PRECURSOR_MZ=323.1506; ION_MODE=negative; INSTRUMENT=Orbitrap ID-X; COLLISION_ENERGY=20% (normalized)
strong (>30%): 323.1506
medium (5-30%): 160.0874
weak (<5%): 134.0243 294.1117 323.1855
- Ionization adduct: [M-H]-
- Determine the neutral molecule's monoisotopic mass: 324.1586
- Deduce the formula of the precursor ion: C18H19N4O2-
- Propose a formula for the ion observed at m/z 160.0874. C9H10N3-
- To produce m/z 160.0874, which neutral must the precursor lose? C9H9NO2
- Neutral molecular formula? C18H20N4O2
- Top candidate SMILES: CCOc1cccc(NC(=O)c2cc3cnn(CC)c3nc2C)c1
